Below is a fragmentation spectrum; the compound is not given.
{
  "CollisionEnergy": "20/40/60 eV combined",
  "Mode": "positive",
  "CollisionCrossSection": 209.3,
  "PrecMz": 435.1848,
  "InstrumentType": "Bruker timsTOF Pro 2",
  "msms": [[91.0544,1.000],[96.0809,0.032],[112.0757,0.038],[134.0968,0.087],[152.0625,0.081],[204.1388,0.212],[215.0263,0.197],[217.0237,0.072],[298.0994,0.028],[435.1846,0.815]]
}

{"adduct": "[M+H]+", "formula": "C26H27ClN2O2", "smiles": "C1CC(NC(=O)c2cc(-c3ccccc3)ccc2Cl)C(CO)CN1Cc1ccccc1"}
